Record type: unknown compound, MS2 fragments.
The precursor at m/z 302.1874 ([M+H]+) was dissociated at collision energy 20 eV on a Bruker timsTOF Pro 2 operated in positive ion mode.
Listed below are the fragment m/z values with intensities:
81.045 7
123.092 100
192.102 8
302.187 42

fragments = 192.102 C11H14NO2+; 123.092 C7H11N2+; 81.045 C4H5N2+
formula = C17H23N3O2
rdbe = 8
groups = tertiary amine; benzene ring; imidazole
smiles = CC(C)n1ccnc1CN(C)CC1COc2ccccc2O1
